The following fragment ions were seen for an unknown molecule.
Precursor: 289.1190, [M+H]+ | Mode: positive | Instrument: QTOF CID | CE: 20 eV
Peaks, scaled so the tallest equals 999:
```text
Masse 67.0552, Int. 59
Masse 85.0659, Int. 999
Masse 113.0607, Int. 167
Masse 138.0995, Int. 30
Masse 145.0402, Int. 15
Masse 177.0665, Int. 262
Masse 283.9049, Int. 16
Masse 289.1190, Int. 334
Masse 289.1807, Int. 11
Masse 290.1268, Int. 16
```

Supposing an [M+H]+ ion, M works out to 289.1190 - 1.0073 = 288.1117 Da.
Exam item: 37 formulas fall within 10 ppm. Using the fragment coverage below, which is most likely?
C8H16N8O2S +0.1 ppm, 97%
C15H16N2O4 +2.5 ppm, 96%
C9H17N6O3P +6.1 ppm, 97%
C8H13FN8O3 +7.8 ppm, 97%
Both C15H16N2O4 and C8H16N8O2S annotate the same product ions, yet the formula is C15H16N2O4 (+2.5 ppm, RDBE 9).
Explaining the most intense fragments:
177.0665 C9H9N2O2+, loss of C6H8O2
85.0659 C5H9O+, loss of C10H8N2O3
67.0552 C5H7+, loss of C10H10N2O4
Match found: C15H16N2O4 / COC(=O)c1ccc(-c2noc(C3CCOCC3)n2)cc1
